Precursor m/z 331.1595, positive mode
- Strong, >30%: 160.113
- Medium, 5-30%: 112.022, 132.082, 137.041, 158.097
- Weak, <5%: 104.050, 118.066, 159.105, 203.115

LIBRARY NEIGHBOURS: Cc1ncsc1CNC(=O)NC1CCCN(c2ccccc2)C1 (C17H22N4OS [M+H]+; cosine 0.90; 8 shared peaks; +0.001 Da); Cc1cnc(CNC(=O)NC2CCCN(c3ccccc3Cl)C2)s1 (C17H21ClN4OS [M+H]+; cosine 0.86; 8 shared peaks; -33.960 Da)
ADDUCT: [M+H]+
CANDIDATE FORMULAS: C17H22N4OS (+2.4 ppm), C22H19FN2 (-3.0 ppm), C12H28FN2O3PS (-6.1 ppm), C16H26O5S (+6.4 ppm), C10H23FN4O7 (-8.6 ppm); 46 CHNOPSFCl formulas within 10 ppm
FORMULA: C17H22N4OS
FRAGMENTS: 160.113 C11H14N+; 132.082 C9H10N+; 112.022 C5H6NS+
SMILES: C1CCN(c2ccccc2)CC1NC(=O)NCc1cnc(C)s1
INSTRUMENT: Bruker timsTOF Pro 2
COLLISION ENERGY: 40 eV
CCS: 179.8
